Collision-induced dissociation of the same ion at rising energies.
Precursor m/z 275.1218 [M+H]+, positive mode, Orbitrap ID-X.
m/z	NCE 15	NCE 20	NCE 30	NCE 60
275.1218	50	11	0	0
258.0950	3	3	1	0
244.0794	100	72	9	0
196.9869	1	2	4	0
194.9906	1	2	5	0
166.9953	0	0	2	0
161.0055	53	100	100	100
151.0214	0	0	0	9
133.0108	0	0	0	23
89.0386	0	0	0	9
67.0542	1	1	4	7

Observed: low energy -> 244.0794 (C14H14NOS+) base peak; high energy -> 161.0055 (C9H5OS+) base peak.
Question: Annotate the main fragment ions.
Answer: 244.0794 C14H14NOS+, 161.0055 C9H5OS+, 133.0108 C8H5S+
Question: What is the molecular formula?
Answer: C15H18N2OS
Question: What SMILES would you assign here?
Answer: CN(C(=O)c1cc2ccccc2s1)C(CN)C1CC1
